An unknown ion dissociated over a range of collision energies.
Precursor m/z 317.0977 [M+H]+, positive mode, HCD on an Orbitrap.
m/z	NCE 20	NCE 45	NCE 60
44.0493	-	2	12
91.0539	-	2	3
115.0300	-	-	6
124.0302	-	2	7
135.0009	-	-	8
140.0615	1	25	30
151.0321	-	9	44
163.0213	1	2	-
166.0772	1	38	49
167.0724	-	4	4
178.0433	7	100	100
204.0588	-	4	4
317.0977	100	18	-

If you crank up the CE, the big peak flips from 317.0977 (C14H14FN6S+) to 178.0433 (C8H8N3S+).
{"fragments": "178.0433 C8H8N3S+, 166.0772 C8H9FN3+, 140.0615 C6H7FN3+, 44.0493 C2H6N+", "formula": "C14H13FN6S", "smiles": "C1CN(c2ncnc3sccc23)CCN1c1ncc(F)cn1"}
